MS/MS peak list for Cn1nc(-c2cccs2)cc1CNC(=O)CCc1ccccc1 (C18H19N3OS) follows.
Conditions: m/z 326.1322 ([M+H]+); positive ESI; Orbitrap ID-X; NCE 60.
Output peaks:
#peak_mz|Relative intensity (%)|Ion
91.0541|4|C7H7+
104.0493|2|
105.0698|14|C8H9+
109.0106|3|
110.0059|2|
117.0572|3|
134.0184|8|
135.0262|2|
136.0215|10|
148.0214|6|C8H6NS+
149.0292|2|
150.0371|7|
165.0481|11|C8H9N2S+
177.0482|100|C9H9N2S+
